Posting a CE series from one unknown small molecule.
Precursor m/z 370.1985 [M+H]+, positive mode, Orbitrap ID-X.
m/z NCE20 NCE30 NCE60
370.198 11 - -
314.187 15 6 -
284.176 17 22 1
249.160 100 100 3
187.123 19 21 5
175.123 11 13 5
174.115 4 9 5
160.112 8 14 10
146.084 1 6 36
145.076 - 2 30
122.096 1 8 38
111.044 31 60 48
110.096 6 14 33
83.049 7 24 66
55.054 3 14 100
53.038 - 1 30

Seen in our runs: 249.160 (C14H21N2O2+) tops the low-energy scan, 55.054 (C4H7+) tops the high-energy scan.
fragments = 249.160 C14H21N2O2+, 187.123 C12H15N2+, 175.123 C11H15N2+, 160.112 C11H14N+, 146.084 C9H10N2+, 145.076 C9H9N2+, 122.096 C8H12N+, 111.044 C6H7O2+
formula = C18H23N7O2
smiles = O=C(NCC12CCCC1CN(c1ccc3nnnn3n1)C2)C1=CCOCC1
